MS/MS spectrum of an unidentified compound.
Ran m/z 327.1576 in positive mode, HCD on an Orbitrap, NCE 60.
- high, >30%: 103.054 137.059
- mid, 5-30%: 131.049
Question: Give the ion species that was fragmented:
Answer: [M+H-2H2O]+
Question: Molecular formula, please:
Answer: C20H26O6
Question: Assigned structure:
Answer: COc1cc(CC(CO)C(CO)Cc2ccc(O)c(OC)c2)ccc1O
Question: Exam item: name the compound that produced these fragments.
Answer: Secoisolariciresinol
